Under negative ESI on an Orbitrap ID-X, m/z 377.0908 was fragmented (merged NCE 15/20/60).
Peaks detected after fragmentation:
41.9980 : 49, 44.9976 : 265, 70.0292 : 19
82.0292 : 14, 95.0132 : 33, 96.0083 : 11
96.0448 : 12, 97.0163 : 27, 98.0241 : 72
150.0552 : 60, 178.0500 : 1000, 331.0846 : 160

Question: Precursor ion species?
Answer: [M+HCOO]-
Question: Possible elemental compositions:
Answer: C16H17N2O4P (0.0 ppm), C17H17ClN2O3 (-0.5 ppm), C12H20ClF3N2OS (-3.3 ppm), C12H26Cl2N2S2 (+3.5 ppm); 37 CHNOPSFCl formulas within 5 ppm
Question: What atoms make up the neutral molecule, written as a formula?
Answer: C17H17ClN2O3
Question: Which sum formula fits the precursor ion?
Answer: C18H18ClN2O5-
Question: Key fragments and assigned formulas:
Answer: 331.0846 C17H16ClN2O3-, 98.0241 C4H4NO2-, 95.0132 C5H3O2-, 41.9980 CNO-
Question: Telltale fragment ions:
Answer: 41.9980 = cyanate
Question: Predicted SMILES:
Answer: Cc1ccc(N2CC(C(=O)NCc3ccco3)CC2=O)cc1Cl
